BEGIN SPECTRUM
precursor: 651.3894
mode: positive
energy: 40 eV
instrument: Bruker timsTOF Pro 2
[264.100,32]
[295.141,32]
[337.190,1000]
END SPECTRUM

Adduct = [2M+Na]+
Neutral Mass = 314.1994
Formula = C19H26N2O2
Precursor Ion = C38H52N4NaO4+
Fragments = 337.190 C19H26N2NaO2+; 264.100 C15H15NNaO2+
Smiles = C(=O)(NCc1c(OC(C)C)ccc2ccccc12)N(C)C(C)C
